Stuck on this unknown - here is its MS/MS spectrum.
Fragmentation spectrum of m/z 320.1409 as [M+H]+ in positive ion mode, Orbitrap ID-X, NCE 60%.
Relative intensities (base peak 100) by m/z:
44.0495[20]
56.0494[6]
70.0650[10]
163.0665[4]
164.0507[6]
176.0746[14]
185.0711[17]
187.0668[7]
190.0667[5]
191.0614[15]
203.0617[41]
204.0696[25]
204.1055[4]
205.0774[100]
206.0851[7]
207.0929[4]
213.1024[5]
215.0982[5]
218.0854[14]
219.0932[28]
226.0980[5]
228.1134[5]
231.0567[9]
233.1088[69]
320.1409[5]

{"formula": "C16H18FN3O3", "class": "Quinolines and derivatives / Quinoline carboxylic acids", "groups": "carboxylic acid; secondary amine; aniline nitrogen; benzene ring; pyridine; piperazine; aryl fluoride", "smiles": "CCn1cc(C(=O)O)c(=O)c2cc(F)c(N3CCNCC3)cc21", "name": "norfloxacin"}
